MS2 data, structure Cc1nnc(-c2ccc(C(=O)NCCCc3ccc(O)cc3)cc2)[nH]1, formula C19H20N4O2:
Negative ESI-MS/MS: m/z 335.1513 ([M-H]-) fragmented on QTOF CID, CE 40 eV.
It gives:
[
  [335.1532, 0.454] C19H19N4O2-
  [227.0937, 0.105] C12H11N4O-
  [213.0783, 0.143] C11H9N4O-
  [176.0714, 0.158] C10H10NO2-
  [171.0802, 0.144]
  [158.0724, 1.000] C9H8N3-
  [157.0645, 0.233]
  [119.0507, 0.115] C8H7O-
]
CCS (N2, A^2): 176.2
